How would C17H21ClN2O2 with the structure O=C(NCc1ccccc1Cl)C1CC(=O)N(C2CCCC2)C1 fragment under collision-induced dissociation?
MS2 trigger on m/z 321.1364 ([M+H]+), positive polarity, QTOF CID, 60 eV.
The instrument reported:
peak;m/z (Th);INTENSITY;Annotation
1;69.0703;4;C5H9+
2;84.0443;3;C4H6NO+
3;89.0386;16;C7H5+
4;98.0964;4;C6H12N+
5;98.9996;6;
6;125.0158;100;C7H6Cl+
7;155.0853;3;
Ion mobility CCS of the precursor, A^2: 175.1
